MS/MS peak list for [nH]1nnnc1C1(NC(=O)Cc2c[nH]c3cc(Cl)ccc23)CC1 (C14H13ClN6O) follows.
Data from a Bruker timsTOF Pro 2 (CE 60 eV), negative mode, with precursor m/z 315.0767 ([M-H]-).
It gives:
# 5-30%
95.0252, 149.0043 [C8H4ClN-], 162.0079, 165.0458, 175.0087, 191.0470, 200.0282
# above 30% of base peak
96.0564, 124.0630 [C4H6N5-], 150.0109 [C8H5ClN-], 162.0121 [C9H5ClN-], 164.0266 [C9H7ClN-]
